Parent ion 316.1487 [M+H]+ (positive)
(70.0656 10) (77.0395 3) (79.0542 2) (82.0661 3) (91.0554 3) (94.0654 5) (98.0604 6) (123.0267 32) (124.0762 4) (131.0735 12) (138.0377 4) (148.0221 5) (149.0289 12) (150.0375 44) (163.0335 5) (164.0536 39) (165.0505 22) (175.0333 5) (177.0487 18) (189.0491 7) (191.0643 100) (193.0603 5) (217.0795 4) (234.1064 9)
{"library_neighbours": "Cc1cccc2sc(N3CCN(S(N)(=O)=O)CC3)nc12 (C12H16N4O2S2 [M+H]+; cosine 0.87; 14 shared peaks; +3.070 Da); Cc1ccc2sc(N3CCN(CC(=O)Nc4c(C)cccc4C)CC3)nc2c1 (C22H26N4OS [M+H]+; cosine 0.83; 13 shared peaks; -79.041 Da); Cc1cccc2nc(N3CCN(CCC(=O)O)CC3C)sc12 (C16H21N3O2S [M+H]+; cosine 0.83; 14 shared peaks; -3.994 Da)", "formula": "C17H21N3OS", "groups": "amide; benzene ring; piperazine; thiazole", "smiles": "Cc1cccc2nc(N3CCN(C(=O)C4CCC4)CC3)sc12", "instrument": "Bruker timsTOF Pro 2", "collision_energy": "60 eV", "ccs": "178.0"}
